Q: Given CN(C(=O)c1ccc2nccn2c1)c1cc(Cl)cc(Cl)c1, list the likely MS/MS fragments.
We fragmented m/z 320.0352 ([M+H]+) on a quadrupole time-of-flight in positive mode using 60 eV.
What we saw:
**large, 30-100%** 117.0451 118.0528
**medium, 5-30%** 78.0344 91.0420 92.0373
**small, 0-5%** 91.0295 144.0560
